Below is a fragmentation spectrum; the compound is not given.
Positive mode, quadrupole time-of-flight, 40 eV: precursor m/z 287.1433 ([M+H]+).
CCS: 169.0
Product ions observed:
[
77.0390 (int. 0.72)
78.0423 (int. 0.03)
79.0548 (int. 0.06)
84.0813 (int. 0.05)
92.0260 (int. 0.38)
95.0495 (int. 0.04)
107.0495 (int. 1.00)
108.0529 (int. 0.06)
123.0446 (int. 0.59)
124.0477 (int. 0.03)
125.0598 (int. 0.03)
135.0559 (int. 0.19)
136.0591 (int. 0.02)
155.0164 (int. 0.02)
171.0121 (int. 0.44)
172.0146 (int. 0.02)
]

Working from [M+H]+: M = 287.1433 - 1.0073 = 286.1360 Da.
Within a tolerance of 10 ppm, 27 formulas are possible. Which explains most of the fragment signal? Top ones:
C11H16F2N6O +2.3 ppm, 97%
C13H22N2O3S +3.2 ppm, 98%
C11H19FN6S -5.5 ppm, 96%
The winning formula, C13H22N2O3S, shows a +3.2 ppm deviation and RDBE 4.
Breaking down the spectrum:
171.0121 C7H7O3S+, loss of C6H16N2
107.0495 C7H7O+, loss of C6H16N2O2S
92.0260 C6H4O+, loss of C7H19N2O2S
79.0548 C6H7+, loss of C7H16N2O3S
77.0390 C6H5+, loss of C7H18N2O3S; phenyl
Fragment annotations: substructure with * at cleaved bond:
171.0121 *S(=O)(=O)c1ccc(OC)cc1
107.0495 *c1ccc(OC)cc1
92.0260 *Oc1ccc(*)cc1
79.0548 *c1ccc(*)cc1
Taken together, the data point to CCC(N)(CC)CNS(=O)(=O)c1ccc(OC)cc1 (C13H22N2O3S).
